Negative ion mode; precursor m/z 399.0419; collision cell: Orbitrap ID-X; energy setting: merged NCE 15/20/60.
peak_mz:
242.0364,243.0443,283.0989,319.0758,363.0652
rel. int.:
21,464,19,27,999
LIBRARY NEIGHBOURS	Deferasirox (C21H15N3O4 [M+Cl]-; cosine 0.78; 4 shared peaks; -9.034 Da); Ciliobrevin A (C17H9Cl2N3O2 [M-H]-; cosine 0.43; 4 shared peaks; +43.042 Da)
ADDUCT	[M+Cl]-
FORMULA	C19H13ClN4O2
PRECURSOR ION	C19H13Cl2N4O2-
SMILES	O=C(O)c1cccc(Nc2c(-c3cccc(Cl)c3)nc3cnccn23)c1
